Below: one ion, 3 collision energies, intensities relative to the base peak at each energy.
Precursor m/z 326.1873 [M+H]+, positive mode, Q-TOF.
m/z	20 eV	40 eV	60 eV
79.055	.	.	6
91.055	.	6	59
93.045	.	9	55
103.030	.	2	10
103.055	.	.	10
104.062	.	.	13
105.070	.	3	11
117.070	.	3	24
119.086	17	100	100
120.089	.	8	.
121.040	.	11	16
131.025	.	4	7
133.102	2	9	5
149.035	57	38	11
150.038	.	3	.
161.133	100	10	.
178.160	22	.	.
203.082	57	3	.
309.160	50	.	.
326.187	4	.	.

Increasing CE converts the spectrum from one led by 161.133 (C12H17+) to one led by 119.086 (C9H11+).
formula	C19H23N3O2
smiles	CCc1ccc(C(C)(C)CNC(=O)c2cccnc2C(N)=O)cc1
